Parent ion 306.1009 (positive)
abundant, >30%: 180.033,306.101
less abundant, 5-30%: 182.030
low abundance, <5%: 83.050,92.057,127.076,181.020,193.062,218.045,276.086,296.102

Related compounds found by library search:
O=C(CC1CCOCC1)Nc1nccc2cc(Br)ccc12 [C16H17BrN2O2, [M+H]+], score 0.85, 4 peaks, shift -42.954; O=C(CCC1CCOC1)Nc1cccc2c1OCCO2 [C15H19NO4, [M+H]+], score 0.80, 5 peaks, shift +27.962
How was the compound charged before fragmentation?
[M+H]+
Formula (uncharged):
C15H16ClN3O2
Any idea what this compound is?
N-(6-chloro-1,8-naphthyridin-2-yl)-3-(oxolan-3-yl)propanamide
Structure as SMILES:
O=C(CCC1CCOC1)Nc1ccc2cc(Cl)cnc2n1
Which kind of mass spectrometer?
Bruker timsTOF Pro 2
CE:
20 eV
CCS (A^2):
167.8
